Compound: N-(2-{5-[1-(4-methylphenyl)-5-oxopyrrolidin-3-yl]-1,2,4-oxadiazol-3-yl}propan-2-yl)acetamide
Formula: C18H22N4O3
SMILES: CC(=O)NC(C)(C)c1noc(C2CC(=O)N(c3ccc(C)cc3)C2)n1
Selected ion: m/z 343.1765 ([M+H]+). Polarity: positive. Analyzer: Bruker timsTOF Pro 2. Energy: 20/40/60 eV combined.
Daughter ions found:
mz,intensity,formula
91.0545,13,C7H7+
100.0757,3,C5H10NO+
117.0575,4,C8H7N+
118.0653,12,C8H8N+
120.0811,61,C8H10N+
130.0654,6,C9H8N+
131.0739,12,C9H9N+
132.0447,11,C8H6NO+
137.0711,3,C7H9N2O+
144.0810,4,C10H10N+
146.0603,12,C9H8NO+
146.0968,14,C10H12N+
156.0809,3,C11H10N+
172.0761,4,C11H10NO+
174.0918,66,C11H12NO+
202.0861,7,
244.1083,17,C13H14N3O2+
284.1397,59,C16H18N3O2+
301.1664,100,C16H21N4O2+
343.1766,16,C18H23N4O3+
